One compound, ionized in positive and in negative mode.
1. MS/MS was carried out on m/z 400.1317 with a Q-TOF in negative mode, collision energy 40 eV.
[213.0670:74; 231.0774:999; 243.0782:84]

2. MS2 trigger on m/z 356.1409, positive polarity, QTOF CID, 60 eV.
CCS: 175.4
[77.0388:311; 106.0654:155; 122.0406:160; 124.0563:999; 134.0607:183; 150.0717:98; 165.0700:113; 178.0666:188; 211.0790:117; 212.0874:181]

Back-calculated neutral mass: 355.1335 from 400.1317 as [M+HCOO]-, 355.1336 from 356.1409 as [M+H]+.
FORMULA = C19H18FN3O3
FRAGMENTS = from the [M+HCOO]- precursor, 231.0774 C12H11N2O3-, 213.0670 C12H9N2O2-
SMILES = NC(=O)c1cccc(CNC(=O)C2CC(=O)N(c3ccccc3F)C2)c1
